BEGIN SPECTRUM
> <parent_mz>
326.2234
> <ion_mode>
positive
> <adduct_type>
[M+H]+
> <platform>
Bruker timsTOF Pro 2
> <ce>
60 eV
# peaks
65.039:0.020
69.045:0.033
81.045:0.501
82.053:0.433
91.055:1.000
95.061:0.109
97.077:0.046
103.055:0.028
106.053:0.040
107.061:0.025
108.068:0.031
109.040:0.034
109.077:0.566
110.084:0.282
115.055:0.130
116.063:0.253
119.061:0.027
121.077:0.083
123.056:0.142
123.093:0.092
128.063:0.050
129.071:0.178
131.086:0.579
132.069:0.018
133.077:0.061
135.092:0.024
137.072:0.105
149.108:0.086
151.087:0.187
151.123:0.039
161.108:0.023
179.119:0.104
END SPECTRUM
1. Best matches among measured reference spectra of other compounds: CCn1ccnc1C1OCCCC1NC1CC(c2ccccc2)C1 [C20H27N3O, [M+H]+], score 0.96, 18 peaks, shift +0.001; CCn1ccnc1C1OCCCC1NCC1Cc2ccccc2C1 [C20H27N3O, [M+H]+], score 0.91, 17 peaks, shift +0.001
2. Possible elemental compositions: C20H27N3O (+2.2 ppm), C14H29F2N3O3 (-4.8 ppm), C17H31N3OS (-8.2 ppm); 16 CHNOPSFCl formulas within 10 ppm
3. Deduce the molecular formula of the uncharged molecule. C20H27N3O
4. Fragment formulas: 131.086 C10H11+, 109.077 C6H9N2+, 91.055 C7H7+, 82.053 C4H6N2+, 81.045 C4H5N2+
5. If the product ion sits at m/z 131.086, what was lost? C10H17N3O
6. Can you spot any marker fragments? 91.055 = benzyl/tropylium
7. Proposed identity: (2S,3S)-2-(1-ethyl-1H-imidazol-2-yl)-N-(1,2,3,4-tetrahydronaphthalen-2-yl)oxan-3-amine
8. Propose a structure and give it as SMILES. CCn1ccnc1C1OCCCC1NC1CCc2ccccc2C1
